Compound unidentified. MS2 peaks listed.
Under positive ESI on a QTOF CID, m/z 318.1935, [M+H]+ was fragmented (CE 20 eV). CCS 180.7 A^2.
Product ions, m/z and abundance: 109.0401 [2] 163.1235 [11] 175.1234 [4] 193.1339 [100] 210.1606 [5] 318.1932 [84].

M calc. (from [M+H]+): 318.1935 - 1.0073 = 317.1862 Da
16 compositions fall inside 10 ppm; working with C16H23N5O2 (+3.3 ppm; RDBE 8).
Candidate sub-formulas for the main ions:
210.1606 C11H20N3O+, loss of C5H4N2O
193.1339 C11H17N2O+, loss of C5H7N3O
175.1234 C11H15N2+, loss of C5H9N3O2
163.1235 C10H15N2+, loss of C6H9N3O2
Substructure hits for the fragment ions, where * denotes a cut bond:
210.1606 *NC(c1nccn1CC)C1CCOCC1
193.1339 *C(c1nccn1CC)C1CCOCC1
Final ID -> CCn1ccnc1C(NC(=O)c1cn[nH]c1C)C1CCOCC1 | C16H23N5O2
